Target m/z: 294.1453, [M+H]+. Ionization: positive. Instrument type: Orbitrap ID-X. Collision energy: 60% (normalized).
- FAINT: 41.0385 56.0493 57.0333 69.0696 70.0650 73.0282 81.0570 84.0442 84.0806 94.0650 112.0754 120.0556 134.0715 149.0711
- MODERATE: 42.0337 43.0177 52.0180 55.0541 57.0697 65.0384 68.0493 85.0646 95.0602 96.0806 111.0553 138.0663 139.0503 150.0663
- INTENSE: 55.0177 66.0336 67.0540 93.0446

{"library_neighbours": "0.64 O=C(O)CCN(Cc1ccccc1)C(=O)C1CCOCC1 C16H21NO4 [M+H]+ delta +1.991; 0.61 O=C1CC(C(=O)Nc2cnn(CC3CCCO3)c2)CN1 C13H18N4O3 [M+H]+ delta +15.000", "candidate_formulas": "C14H19N3O4 (+1.6 ppm), C11H20FN3O5 (-2.3 ppm), C12H21F2N3OS (+2.3 ppm), C12H24NO5P (-4.0 ppm), C13H24ClNO4 (-4.6 ppm); 10 CHNOPSFCl formulas within 5 ppm", "formula": "C14H19N3O4", "fragments": "93.0446 C5H5N2+; 85.0646 C5H9O+; 67.0540 C5H7+; 66.0336 C4H4N+; 57.0697 C4H9+; 55.0541 C4H7+; 55.0177 C3H3O+; 43.0177 C2H3O+", "diagnostic_ions": "57.0697 = butyl cation", "smiles": "Cc1cc(C(=O)N(CCC(=O)O)CC2CCCO2)ncn1"}
